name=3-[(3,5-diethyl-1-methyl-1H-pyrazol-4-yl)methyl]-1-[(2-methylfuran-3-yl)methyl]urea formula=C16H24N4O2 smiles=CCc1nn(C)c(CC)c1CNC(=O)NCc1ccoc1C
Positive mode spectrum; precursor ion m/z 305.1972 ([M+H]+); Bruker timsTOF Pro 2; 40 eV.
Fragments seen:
95.050	3	C6H7O+
111.093	4	C6H11N2+
123.093	20	C7H11N2+
135.093	2	C8H11N2+
136.101	5	C8H12N2+
137.108	6	C8H13N2+
139.124	24	C8H15N2+
151.124	100	C9H15N2+
194.130	33	C10H16N3O+
CCS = 176.0
